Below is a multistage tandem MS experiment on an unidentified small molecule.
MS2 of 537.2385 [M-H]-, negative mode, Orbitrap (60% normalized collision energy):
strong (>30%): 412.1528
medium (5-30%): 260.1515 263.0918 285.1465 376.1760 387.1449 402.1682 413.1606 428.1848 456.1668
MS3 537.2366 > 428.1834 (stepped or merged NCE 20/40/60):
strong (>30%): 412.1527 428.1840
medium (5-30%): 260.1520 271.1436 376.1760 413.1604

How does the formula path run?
C28H34ClN6O3- -(C6H7NO)-> C22H27ClN5O2-
Q: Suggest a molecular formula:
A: C28H35ClN6O3
Q: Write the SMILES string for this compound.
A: COc1c(Nc2ncc(Cl)c(NC3C4C=CC(C4)C3C(N)=O)n2)ccc2c1CCC(N1CCOCC1)CC2
